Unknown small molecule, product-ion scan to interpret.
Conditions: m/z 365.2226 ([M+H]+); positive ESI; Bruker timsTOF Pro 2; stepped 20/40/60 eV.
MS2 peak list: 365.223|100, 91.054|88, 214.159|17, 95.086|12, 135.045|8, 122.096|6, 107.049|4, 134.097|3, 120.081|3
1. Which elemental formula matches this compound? C23H28N2O2
2. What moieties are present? carboxylic acid, secondary amine, tertiary amine, benzene ring, pyrrolidine
3. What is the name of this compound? 4-{[(2-benzyl-octahydro-1H-isoindol-4-yl)amino]methyl}benzoic acid
4. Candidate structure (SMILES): O=C(O)c1ccc(CNC2CCCC3CN(Cc4ccccc4)CC32)cc1
